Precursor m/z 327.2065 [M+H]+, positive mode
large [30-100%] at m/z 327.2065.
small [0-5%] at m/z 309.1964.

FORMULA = C20H26N2O2
GROUPS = alcohol, methoxy, tertiary amine, benzene ring, pyridine, piperidine
NAME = Hydroquinine
SMILES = c1c(OC)ccc2nccc(C(O)C3CC4CCN3CC4CC)c12
MAIN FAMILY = Rubiaceae
INSTRUMENT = Orbitrap ID-X
COLLISION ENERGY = NCE 20%
